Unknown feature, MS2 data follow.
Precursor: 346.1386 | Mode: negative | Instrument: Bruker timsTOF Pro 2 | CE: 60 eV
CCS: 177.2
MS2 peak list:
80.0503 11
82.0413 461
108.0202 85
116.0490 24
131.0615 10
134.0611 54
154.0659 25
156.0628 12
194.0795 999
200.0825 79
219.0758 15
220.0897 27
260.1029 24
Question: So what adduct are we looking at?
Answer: [M-H]-
Question: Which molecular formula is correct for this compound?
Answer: C15H20F3N3O3
Question: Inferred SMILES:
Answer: CC(C)(C(=O)O)n1ccc(NC(=O)C2CCCC(C(F)(F)F)C2)n1
